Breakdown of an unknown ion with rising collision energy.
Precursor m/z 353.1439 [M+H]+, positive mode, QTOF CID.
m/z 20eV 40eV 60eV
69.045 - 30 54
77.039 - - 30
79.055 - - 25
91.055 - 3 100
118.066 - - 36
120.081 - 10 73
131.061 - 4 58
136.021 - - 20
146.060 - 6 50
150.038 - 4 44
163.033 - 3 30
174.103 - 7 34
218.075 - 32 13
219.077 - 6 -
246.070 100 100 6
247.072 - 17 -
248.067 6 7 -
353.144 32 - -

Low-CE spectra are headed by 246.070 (C12H12N3OS+); high-CE spectra are headed by 91.055 (C7H7+).
{"formula": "C19H20N4OS", "smiles": "Cc1cccc(-n2c(C)nnc2SCC(=O)N(C)c2ccccc2)c1"}
